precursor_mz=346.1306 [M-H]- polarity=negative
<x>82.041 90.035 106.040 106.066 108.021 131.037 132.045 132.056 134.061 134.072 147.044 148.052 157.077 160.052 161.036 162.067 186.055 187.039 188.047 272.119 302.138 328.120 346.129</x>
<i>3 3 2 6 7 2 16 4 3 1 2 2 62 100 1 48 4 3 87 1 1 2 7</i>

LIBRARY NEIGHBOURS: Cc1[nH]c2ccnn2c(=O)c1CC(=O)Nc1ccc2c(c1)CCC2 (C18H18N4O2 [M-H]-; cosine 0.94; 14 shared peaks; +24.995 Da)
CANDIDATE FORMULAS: C19H17N5O2 (-1.0 ppm), C9H23F2N7OS2 (+1.5 ppm), C11H22ClN9S (-8.3 ppm); 61 CHNOPSFCl formulas within 10 ppm
FORMULA: C19H17N5O2
FRAGMENTS: 188.047 C9H6N3O2-, 162.067 C8H8N3O-, 160.052 C8H6N3O-, 157.077 C10H9N2-, 132.056 C7H6N3-
GROUPS: amide, benzene ring, pyridine, pyrazole, pyrimidine
SMILES: Cc1[nH]c2ccnn2c(=O)c1CC(=O)Nc1ccc(C)c2ncccc12
NAME: 2-{5-methyl-7-oxo-4H,7H-pyrazolo[1,5-a]pyrimidin-6-yl}-N-(8-methylquinolin-5-yl)acetamide
INSTRUMENT: Bruker timsTOF Pro 2
COLLISION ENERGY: 40 eV
CCS: 182.7
